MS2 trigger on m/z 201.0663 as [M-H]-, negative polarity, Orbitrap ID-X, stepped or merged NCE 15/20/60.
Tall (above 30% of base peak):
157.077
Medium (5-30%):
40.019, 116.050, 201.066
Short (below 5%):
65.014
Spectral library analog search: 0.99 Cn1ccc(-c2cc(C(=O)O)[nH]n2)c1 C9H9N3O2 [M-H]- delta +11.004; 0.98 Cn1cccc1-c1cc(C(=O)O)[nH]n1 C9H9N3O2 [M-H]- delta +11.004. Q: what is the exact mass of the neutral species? 202.0742. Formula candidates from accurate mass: C8H14ClF3 (-0.2 ppm), C6H11ClN6 (+1.0 ppm), C6H10F4N2O (+3.2 ppm), C11H10N2O2 (-3.2 ppm). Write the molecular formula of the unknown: C11H10N2O2. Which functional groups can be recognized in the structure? carboxylic acid; benzene ring; pyrazole. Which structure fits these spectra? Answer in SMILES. Cc1ccccc1-c1cc(C(=O)O)[nH]n1.
